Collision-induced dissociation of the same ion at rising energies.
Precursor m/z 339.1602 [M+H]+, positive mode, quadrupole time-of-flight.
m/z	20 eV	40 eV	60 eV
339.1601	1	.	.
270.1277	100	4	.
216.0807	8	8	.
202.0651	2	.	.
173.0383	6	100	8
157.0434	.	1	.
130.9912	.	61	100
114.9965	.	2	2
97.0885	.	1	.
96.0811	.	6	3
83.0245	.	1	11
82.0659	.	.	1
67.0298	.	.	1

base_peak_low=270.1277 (C12H20N3O2S+); base_peak_high=130.9912 (C3H3N2O2S+)
1. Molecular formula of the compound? C14H22N6O2S
2. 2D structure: CC(C)n1cc(S(=O)(=O)N2CCCC(n3ccnn3)CC2)cn1
3. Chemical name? 1-{[1-(propan-2-yl)-1H-pyrazol-4-yl]sulfonyl}-4-(1H-1,2,3-triazol-1-yl)azepane
